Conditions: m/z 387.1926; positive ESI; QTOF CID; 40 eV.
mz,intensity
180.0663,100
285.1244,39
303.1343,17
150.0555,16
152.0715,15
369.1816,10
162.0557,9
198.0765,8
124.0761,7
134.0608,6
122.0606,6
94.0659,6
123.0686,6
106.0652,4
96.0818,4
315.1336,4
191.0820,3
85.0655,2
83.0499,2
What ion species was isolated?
[M+H]+
Candidate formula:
C21H26N2O5
Compound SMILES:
Cc1cc(NC(=O)c2coc(C3CCOCC3)n2)ccc1OC1CCOCC1
